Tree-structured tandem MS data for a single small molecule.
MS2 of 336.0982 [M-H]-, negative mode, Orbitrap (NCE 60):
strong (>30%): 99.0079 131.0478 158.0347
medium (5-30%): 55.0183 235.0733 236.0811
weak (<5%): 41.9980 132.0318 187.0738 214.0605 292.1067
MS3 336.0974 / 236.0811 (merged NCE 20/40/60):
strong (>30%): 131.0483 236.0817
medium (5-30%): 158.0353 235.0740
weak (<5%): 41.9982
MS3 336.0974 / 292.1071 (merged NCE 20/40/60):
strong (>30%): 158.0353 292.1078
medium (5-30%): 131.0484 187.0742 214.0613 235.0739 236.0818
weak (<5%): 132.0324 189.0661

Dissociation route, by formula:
C18H14N3O4-, minus C4H4O3 gives C14H10N3O-
C18H14N3O4-, minus CO2 gives C17H14N3O2-
{"formula": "C18H15N3O4", "smiles": "c1nn(C(=O)c2ccccc2)c2ccc(NC(=O)CCC(=O)O)cc12", "name": "4-[(1-benzoyl-1H-indazol-5-yl)amino]-4-oxobutanoic acid"}
